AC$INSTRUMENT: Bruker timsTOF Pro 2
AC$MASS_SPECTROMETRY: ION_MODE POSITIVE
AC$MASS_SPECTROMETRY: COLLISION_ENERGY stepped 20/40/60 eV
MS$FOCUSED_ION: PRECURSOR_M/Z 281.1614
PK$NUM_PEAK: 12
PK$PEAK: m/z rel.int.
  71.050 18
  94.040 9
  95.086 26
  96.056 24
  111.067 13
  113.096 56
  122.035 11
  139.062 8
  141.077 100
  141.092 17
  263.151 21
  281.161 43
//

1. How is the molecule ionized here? [M+H]+
2. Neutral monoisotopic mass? 280.1535
3. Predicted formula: C13H20N4O3
4. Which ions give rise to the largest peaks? 263.151 C13H19N4O2+; 141.092 C8H13O2+; 141.077 C5H9N4O+; 113.096 C7H13O+; 111.067 C4H7N4+; 96.056 C4H6N3+; 95.086 C7H11+; 71.050 C4H7O+
5. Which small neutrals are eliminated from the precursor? H2O (water) to 263.151
6. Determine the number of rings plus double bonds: 6
7. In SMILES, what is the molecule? CCC1OCCCC1C(=O)Nc1cnn(CC(N)=O)c1
8. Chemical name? N-[1-(carbamoylmethyl)-1H-pyrazol-4-yl]-2-ethyloxane-3-carboxamide
